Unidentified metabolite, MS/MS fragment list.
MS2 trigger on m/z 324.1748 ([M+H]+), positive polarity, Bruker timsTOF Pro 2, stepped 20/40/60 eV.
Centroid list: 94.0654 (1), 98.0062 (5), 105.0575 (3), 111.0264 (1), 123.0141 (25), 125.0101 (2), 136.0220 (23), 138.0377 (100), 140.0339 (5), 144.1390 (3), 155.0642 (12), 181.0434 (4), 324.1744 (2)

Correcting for [M+H]+, the parent compound comes out at 324.1748 - 1.0073 = 323.1675 Da.
28 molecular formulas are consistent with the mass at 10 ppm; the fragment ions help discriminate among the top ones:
C16H25N3O2S +2.4 ppm, 96%
C9H22FN9OS +7.2 ppm, 82%
C11H23F2N7S -8.8 ppm, 80%
C14H24F3N3S +10.0 ppm, 80%
Since C16H25N3O2S explains more fragment intensity than any rival, it was chosen (+2.4 ppm, RDBE 6).
Working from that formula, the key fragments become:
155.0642 C7H11N2S+, loss of C9H15NO2
138.0377 C7H8NS+, loss of C9H18N2O2
136.0220 C7H6NS+, loss of C9H20N2O2
123.0141 C6H5NS+, loss of C10H21N2O2
98.0062 C4H4NS+, loss of C12H22N2O2
ID: CC(C)C1OCCC1CNC(=O)NC(c1nccs1)C1CC1  FORMULA: C16H25N3O2S
